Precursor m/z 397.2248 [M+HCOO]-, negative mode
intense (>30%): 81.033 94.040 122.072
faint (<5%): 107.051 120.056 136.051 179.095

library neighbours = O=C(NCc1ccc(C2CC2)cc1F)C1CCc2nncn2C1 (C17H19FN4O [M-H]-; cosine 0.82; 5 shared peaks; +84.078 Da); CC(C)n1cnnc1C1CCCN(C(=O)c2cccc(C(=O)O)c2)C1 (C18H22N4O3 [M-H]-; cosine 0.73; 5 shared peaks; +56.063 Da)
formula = C21H28N4O
fragments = 122.072 C6H8N3-, 94.040 C4H4N3-
smiles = C(=O)(NCC1(c2ccc(C)cc2C)CCCC1)C1CCc2nncn2C1
instrument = Bruker timsTOF Pro 2
collision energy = 60 eV
ccs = 209.7
